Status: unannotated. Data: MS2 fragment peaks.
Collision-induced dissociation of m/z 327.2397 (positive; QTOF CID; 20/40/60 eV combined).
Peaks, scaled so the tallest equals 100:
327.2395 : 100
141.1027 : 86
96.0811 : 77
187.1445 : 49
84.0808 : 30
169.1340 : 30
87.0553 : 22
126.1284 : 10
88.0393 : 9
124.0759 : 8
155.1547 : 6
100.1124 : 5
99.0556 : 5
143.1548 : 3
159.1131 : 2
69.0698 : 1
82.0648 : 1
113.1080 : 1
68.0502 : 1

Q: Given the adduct [M+H]+, what is the neutral mass? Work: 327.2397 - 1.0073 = 326.2324 Da.
12 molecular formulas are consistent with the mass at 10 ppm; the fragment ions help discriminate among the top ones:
C16H30N4O3 +1.9 ppm, 99%
C10H31N8O2P +5.1 ppm, 40%
C14H27FN8 -5.7 ppm, 39%
C9H27FN10O2 +6.7 ppm, 40%
Top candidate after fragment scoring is C16H30N4O3 at +1.9 ppm with RDBE 4.
Product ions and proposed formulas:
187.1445 C9H19N2O2+, loss of C7H12N2O
169.1340 C9H17N2O+, loss of C7H14N2O2
141.1027 C7H13N2O+, loss of C9H18N2O2
126.1284 C8H16N+, loss of C8H15N3O3
96.0811 C6H10N+, loss of C10H21N3O3
87.0553 C3H7N2O+, loss of C13H24N2O2
84.0808 C5H10N+, loss of C11H21N3O3; tetrahydropyridinium (piperidine type)
Substructures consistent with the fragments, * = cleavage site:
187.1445 *CCNC(=O)N1CCC(OC*)CC1
169.1340 *C(=O)NCCN1CCCCC1C
141.1027 *CNC(=O)N1CCC(*)CC1
126.1284 *CCN1CCCCC1C
Assigned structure CC1CCCCN1CCNC(=O)N1CCC(OCC(N)=O)CC1; molecular formula C16H30N4O3.
